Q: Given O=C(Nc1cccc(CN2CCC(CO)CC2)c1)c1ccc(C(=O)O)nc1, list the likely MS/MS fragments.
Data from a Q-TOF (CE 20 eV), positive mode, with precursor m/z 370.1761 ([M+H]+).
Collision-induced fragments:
370.1764	100	C20H24N3O4+
326.1867	81	C19H24N3O2+
308.1763	13	C19H22N3O+
211.0875	10	C13H11N2O+
